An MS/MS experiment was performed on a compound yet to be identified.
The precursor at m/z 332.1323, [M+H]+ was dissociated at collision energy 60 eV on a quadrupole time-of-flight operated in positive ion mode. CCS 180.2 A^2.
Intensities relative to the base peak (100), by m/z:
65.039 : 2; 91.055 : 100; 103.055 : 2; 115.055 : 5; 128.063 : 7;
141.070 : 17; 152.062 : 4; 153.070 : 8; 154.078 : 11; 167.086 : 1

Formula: C18H21NO3S
Smiles: c1(C2=CC3CCC(C2)N3C(=O)CS(=O)(=O)C2CC2)ccccc1
